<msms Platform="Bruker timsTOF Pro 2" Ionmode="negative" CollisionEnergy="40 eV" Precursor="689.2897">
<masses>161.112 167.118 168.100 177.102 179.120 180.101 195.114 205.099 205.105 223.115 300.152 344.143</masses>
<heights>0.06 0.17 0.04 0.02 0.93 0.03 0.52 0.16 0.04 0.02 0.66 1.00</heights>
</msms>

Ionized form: [2M-H]-
Chemical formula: C18H20FN3O3
Structure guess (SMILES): O=C(O)C1CC2CCCCC2N1Cc1nc(-c2ccc(F)cc2)no1
